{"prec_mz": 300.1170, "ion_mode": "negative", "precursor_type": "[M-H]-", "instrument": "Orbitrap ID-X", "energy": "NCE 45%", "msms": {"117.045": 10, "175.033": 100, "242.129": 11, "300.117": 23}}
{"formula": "C16H19N3OS", "smiles": "c1(NC(=O)CCC2CCNC2)ccc(-c2nccs2)cc1"}
